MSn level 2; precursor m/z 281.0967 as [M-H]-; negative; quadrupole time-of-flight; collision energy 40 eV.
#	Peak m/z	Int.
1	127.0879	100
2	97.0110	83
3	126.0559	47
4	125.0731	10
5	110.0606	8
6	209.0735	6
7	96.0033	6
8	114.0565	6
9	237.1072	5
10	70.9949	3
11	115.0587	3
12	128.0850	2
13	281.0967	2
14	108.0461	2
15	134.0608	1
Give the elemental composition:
C13H18N2O3S
Report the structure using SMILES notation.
Cc1ccsc1CNC(=O)CN1CCCC1C(=O)O
